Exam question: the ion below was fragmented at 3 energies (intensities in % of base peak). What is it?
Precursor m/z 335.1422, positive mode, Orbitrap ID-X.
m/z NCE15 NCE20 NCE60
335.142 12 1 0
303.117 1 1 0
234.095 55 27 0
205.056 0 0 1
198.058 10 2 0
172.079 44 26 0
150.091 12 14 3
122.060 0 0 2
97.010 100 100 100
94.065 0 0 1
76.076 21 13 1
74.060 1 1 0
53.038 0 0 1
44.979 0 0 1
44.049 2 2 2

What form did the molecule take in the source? [M+H]+
Formula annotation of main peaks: 172.079 C8H14NOS+; 97.010 C5H5S+; 76.076 C3H10NO+
Which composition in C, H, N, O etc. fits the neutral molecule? C17H22N2O3S
Enter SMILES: c1(NC(=O)N(CCOC)Cc2ccsc2)ccccc1OCC
